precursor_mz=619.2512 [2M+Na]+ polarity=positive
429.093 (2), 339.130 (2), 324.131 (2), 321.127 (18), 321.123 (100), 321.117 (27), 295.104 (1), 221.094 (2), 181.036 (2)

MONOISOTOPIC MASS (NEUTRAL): 298.1317. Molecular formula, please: C17H18N2O3. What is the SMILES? O(CC)C1(c2nc(-c3cc4ccccc4o3)no2)CCCC1. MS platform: Bruker timsTOF Pro 2. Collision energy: 40 eV. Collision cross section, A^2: 237.8.
